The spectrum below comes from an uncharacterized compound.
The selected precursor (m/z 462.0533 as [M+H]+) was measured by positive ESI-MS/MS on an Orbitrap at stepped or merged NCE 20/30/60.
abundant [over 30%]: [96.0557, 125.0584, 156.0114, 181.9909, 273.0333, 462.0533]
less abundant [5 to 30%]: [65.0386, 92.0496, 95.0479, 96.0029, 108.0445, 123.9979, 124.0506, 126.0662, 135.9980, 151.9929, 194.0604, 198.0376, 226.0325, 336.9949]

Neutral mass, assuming [M+H]+: 462.0533 - 1.0073 = 461.0460 Da.
Accurate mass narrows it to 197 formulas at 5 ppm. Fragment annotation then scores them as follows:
C20H12N7O3PS +0.1 ppm, 100%
C21H12ClN7O2S -0.3 ppm, 100%
C10H16F5N5O6S2 -0.4 ppm, 100%
C18H15N5O6S2 -0.8 ppm, 100%
C14H11F4N9OS2 -0.8 ppm, 100%
Parsimony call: C18H15N5O6S2 (-0.8 ppm, RDBE 14) beats C20H12N7O3PS, which covers the fragments equally but needs more heteroatom kinds.
Fragment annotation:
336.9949 C13H9N2O5S2+, loss of C5H7N3O
273.0333 C13H9N2O3S+, loss of C5H7N3O3S
181.9909 C7H4NO3S+, loss of C11H12N4O3S
156.0114 C6H6NO2S+, loss of C12H10N4O4S
126.0662 C5H8N3O+, loss of C13H8N2O5S2
125.0584 C5H7N3O+, loss of C13H9N2O5S2
96.0557 C4H6N3+, loss of C14H10N2O6S2
Substructures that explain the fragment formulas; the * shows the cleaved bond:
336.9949 *S(=O)(=O)c1ccc(NC(=O)C=Cc2ccc([N+](=O)[O-])s2)cc1
273.0333 *c1ccc(NC(=O)C=Cc2ccc([N+](=O)[O-])s2)cc1
181.9909 *C(=O)C=Cc1ccc([N+](=O)[O-])s1
156.0114 *C=Cc1ccc([N+](=O)[O-])s1
The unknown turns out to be Necrosulfonamide; its formula is C18H15N5O6S2 and its SMILES is COc1nccnc1NS(=O)(=O)c1ccc(NC(=O)C=Cc2ccc([N+](=O)[O-])s2)cc1.
Class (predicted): Benzenesulfonamides
